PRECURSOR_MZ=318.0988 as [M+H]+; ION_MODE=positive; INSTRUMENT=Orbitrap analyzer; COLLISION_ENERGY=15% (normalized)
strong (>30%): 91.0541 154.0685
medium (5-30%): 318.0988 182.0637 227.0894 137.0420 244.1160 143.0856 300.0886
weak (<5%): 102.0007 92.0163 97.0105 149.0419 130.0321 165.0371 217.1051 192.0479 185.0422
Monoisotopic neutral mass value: 317.0908. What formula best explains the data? C17H19NOS2. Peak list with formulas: 300.0886 C17H18NS2+; 182.0637 C9H12NOS+; 154.0685 C8H12NS+; 137.0420 C8H9S+; 91.0541 C7H7+. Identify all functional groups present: amide, thioether, benzene ring, thiophene. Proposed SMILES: O=C(CSCc1ccccc1)NCC1(c2ccsc2)CC1.
